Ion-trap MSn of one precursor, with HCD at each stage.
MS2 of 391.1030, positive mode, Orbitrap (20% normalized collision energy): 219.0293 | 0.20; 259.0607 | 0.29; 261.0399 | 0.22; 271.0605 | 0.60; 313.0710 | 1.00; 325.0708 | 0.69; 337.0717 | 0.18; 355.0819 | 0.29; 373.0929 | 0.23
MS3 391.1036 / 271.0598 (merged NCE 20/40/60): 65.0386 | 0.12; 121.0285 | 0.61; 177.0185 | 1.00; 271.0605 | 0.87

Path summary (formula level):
C19H19O9+, minus C4H8O4 gives C15H11O5+
Q: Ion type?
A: [M+H-H2O]+
Q: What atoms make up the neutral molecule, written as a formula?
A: C19H20O10
Q: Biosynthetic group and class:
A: Polyketides > Phloroglucinols
Q: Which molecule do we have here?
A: Iriflophenone 3-C-glucoside
Q: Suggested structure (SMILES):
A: C1(O)C(CO)OC(c2c(O)cc(O)c(C(=O)c3ccc(O)cc3)c2O)C(O)C1O
Q: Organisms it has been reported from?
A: Aquilaria sinensis
